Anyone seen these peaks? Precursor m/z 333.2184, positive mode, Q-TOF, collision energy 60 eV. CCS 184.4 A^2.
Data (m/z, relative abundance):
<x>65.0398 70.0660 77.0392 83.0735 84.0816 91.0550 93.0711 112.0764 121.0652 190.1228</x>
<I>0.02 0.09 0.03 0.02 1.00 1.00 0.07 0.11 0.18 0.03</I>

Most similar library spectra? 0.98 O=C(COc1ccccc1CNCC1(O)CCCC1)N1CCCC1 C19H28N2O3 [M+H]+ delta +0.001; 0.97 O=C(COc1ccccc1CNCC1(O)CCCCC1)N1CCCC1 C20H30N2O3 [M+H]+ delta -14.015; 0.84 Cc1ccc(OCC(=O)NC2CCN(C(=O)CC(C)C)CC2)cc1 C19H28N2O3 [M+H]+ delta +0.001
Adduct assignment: [M+H]+
Possible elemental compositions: C19H28N2O3 (+3.4 ppm), C16H32N2O3S (-6.7 ppm), C16H29F5O (-8.2 ppm); 19 CHNOPSFCl formulas within 10 ppm
Deduce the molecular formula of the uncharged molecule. C19H28N2O3
Formula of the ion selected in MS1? C19H29N2O3+
Predicted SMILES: O=C(COc1ccccc1CNC1CCC(O)CC1)N1CCCC1
